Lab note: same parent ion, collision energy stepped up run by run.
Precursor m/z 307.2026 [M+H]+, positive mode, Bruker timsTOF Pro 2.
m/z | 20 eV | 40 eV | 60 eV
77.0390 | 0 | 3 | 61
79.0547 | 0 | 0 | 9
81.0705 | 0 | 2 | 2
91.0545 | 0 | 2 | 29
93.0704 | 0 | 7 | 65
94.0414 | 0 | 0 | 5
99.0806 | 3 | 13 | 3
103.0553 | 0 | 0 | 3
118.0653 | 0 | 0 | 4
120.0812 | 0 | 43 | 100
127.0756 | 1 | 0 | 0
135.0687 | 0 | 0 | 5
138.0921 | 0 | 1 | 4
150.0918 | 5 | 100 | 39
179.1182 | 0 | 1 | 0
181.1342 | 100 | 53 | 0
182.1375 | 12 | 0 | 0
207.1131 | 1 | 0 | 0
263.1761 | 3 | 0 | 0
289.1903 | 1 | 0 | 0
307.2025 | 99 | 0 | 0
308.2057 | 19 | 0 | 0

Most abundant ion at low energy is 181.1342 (C10H17N2O+); at high energy it is 120.0812 (C8H10N+).
Q: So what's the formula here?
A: C17H26N2O3
Q: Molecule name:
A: N-[(4-methoxy-3,5-dimethylpyridin-2-yl)methyl]-N,2-dimethyloxane-3-carboxamide
Q: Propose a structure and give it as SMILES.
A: COc1c(C)cnc(CN(C)C(=O)C2CCCOC2C)c1C
